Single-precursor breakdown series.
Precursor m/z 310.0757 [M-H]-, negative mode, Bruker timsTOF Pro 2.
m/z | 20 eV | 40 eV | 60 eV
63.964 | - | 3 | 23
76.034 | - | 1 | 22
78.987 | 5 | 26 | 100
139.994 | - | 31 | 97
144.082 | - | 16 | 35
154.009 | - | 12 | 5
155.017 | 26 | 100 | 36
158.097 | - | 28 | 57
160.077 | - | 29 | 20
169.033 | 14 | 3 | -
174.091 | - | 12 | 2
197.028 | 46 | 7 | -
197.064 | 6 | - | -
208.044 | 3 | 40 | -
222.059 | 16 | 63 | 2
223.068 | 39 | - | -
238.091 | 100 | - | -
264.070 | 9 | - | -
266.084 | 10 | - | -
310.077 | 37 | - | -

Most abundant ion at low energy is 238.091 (C12H16NO2S-); at high energy it is 78.987 (CH3O2S-).
FRAGMENTS: 238.091 C12H16NO2S-, 223.068 C11H13NO2S-, 222.059 C11H12NO2S-, 208.044 C10H10NO2S-, 174.091 C11H12NO-, 160.077 C10H10NO-, 158.097 C11H12N-, 155.017 C7H7O2S-
FORMULA: C14H17NO5S
SMILES: CC(C(=O)O)N(C(=O)c1ccc(S(C)(=O)=O)cc1)C1CC1
NAME: 2-[N-cyclopropyl-1-(4-methanesulfonylphenyl)formamido]propanoic acid
